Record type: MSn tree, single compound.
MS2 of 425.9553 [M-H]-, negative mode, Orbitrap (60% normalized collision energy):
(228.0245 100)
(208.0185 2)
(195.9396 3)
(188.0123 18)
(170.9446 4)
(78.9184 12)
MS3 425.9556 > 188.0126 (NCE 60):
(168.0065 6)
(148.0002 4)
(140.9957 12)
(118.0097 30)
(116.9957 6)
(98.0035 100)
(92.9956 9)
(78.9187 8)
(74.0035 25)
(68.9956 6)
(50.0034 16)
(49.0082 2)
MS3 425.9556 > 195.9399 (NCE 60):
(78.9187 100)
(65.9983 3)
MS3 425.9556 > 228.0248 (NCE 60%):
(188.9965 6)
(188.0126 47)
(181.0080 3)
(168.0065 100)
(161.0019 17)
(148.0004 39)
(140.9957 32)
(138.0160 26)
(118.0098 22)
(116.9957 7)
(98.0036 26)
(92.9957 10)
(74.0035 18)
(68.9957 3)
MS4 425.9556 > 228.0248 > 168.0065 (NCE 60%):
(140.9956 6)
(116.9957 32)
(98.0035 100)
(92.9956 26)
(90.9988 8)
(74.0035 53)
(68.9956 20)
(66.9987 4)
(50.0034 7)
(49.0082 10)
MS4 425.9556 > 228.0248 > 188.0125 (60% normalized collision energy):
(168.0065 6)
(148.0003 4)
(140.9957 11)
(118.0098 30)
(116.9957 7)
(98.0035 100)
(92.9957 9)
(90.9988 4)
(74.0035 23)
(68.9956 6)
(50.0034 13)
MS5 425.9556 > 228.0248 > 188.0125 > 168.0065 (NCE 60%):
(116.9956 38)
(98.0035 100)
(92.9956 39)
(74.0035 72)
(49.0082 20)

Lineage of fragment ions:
C15H7BrF6NO2- -(C7H5BrF2O2)-> C8H2F4N-
C15H7BrF6NO2- -(C8H4F6O)-> C7H3BrNO-
C15H7BrF6NO2- -(C7H3BrO2)-> C8H4F6N- -(F3H3)-> C8HF3N-
C15H7BrF6NO2- -(C7H3BrO2)-> C8H4F6N- -(F2H2)-> C8H2F4N- -(FH)-> C8HF3N-
FORMULA	C15H8BrF6NO2
SMILES	O=C(Nc1cc(C(F)(F)F)ccc1C(F)(F)F)c1cc(Br)ccc1O
